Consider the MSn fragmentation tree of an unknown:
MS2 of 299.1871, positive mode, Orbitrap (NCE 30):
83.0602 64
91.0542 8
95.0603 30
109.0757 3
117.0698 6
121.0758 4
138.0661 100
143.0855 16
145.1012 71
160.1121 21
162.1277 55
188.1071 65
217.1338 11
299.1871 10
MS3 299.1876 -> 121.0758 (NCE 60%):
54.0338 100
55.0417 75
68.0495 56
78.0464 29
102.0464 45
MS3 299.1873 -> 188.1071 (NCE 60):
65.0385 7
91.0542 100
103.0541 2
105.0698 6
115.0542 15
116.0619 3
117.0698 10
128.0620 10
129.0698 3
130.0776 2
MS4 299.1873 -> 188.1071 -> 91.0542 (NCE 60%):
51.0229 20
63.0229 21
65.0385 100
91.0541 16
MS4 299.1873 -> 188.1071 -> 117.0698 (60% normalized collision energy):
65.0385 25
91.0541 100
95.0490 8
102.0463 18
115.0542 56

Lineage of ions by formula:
C17H23N4O+ -(C10H14N2O)-> C7H9N2+
C17H23N4O+ -(C5H9N3)-> C12H14NO+ -(C5H7NO)-> C7H7+
C17H23N4O+ -(C5H9N3)-> C12H14NO+ -(C3H5NO)-> C9H9+
1. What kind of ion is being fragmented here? [M+H]+
2. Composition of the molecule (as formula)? C17H22N4O
3. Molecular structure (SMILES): Cn1nccc1CNC(=O)N1CCC(Cc2ccccc2)C1
4. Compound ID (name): 3-benzyl-N-[(1-methyl-1H-pyrazol-5-yl)methyl]pyrrolidine-1-carboxamide
